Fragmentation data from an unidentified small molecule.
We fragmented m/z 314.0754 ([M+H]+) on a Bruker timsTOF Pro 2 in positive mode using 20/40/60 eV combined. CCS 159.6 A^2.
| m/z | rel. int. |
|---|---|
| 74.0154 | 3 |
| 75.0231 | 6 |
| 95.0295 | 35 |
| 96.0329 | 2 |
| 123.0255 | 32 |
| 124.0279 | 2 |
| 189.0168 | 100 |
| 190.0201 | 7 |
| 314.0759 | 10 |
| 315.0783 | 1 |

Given [M+H]+, one obtains M = 314.0754 - 1.0073 = 313.0681 Da.
Mass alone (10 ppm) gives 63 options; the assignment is C13H10F3N3O3, error +2.2 ppm, RDBE 9.
Proposed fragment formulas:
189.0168 C8H4F3O2+, loss of C5H7N3O
75.0231 C6H3+, loss of C7H8F3N3O3
Each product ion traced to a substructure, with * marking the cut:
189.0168 *C(=O)c1ccccc1OC(F)(F)F
75.0231 *c1ccccc1*
Structure: FC(F)(F)Oc1ccccc1C(=O)Nc1nccn(C)c1=O (C13H10F3N3O3).
